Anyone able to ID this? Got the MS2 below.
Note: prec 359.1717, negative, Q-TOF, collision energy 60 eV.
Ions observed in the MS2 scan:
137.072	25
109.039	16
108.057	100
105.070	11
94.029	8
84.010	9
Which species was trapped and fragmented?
[M+HCOO]-
Which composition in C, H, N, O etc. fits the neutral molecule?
C17H22N4O2
State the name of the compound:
2-(4-cyclopropyl-1H-1,2,3-triazol-1-yl)-N-[1-hydroxy-3-(2-methylphenyl)propan-2-yl]acetamide
Translate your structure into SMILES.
OCC(Cc1ccccc1C)NC(=O)Cn1cc(C2CC2)nn1
